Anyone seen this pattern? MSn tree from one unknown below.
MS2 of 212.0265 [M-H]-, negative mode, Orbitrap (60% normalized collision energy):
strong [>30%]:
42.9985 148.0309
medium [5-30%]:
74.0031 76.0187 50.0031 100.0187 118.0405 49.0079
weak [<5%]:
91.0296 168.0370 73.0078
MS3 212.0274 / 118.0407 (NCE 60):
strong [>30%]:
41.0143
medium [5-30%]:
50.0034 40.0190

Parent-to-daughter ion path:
C8H4F2N3O2-, minus C2F2O2 gives C6H4N3-
Molecular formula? C8H5F2N3O2
Deduced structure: O=C(O)c1ccc2nnc(C(F)F)n2c1
